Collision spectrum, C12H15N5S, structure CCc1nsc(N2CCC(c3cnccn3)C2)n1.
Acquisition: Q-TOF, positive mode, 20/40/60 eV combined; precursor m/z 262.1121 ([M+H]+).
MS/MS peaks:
-----
118.053 <13>
119.061 <11>
121.076 <7>
131.061 <24>
133.076 <16>
146.072 <18>
148.087 <5>
165.049 <4>
175.098 <6>
180.060 <9>
207.070 <10>
262.113 <100>
-----
